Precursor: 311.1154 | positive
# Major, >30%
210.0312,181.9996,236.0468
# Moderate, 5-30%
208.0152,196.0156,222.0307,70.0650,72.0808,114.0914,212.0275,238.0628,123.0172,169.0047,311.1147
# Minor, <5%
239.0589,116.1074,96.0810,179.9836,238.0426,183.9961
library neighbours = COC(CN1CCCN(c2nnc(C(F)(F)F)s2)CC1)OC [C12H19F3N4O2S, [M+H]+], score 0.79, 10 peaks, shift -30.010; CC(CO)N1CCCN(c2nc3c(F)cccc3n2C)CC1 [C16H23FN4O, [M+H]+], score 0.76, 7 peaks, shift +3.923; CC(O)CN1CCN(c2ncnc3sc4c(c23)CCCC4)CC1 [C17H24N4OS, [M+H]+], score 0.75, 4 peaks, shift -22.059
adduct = [M+H]+
candidate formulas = C12H22O7S (-1.6 ppm), C11H17F3N4OS (+2.0 ppm), C14H24Cl2O3 (-6.9 ppm); 46 CHNOPSFCl formulas within 10 ppm
formula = C11H17F3N4OS
fragments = 236.0468 C8H9F3N3S+; 210.0312 C6H7F3N3S+; 181.9996 C4H3F3N3S+
smiles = OCCCN1CCCN(c2nnc(C(F)(F)F)s2)CC1
name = 3-{4-[5-(trifluoromethyl)-1,3,4-thiadiazol-2-yl]-1,4-diazepan-1-yl}propan-1-ol
instrument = Bruker timsTOF Pro 2
collision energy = 40 eV
ccs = 160.9
